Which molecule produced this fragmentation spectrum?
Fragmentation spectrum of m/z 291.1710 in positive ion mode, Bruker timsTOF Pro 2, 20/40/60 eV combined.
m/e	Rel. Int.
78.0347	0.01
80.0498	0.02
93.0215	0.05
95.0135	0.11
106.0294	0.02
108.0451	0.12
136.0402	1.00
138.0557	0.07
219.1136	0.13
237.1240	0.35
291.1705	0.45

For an [M+H]+ ion, the uncharged species has mass 291.1710 - 1.0073 = 290.1637 Da.
There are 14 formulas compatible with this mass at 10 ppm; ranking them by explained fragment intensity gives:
C16H22N2O3 +2.3 ppm, 100%
C9H22N8OS 0.0 ppm, 93%
C11H23ClN6O +5.3 ppm, 92%
C10H23N6O2P +5.9 ppm, 46%
C9H19FN8O2 +7.7 ppm, 46%
The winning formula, C16H22N2O3, shows a +2.3 ppm deviation and RDBE 7.
My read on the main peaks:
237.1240 C12H17N2O3+, loss of C4H6
219.1136 C12H15N2O2+, loss of C4H8O
138.0557 C7H8NO2+, loss of C9H15NO
136.0402 C7H6NO2+, loss of C9H17NO
108.0451 C6H6NO+, loss of C10H17NO2
93.0215 C5H3NO+, loss of C11H20NO2
Annotation: COc1ccc(C(=O)N2CCC(OCC3CC3)CC2)cn1, C16H22N2O3
